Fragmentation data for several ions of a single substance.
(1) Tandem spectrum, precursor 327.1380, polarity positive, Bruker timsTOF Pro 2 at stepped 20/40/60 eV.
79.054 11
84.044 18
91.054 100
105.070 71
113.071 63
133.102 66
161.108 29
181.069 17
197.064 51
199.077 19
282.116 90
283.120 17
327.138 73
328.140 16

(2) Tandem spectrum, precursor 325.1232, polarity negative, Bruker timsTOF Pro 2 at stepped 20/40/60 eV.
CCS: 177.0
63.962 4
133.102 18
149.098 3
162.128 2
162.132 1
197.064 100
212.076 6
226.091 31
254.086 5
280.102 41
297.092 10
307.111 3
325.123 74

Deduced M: 326.1307 from 327.1380 as [M+H]+; 326.1305 from 325.1232 as [M-H]-.
1. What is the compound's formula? C15H22N2O4S
2. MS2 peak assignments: from the [M-H]- precursor, 297.092 C13H17N2O4S-; 280.102 C14H18NO3S-; 226.091 C11H16NO2S-; 197.064 C10H13O2S-; 133.102 C10H13-
3. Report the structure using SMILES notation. NC(=O)C1(O)CCN(S(=O)(=O)c2ccc(C(C)CC)cc2)C1
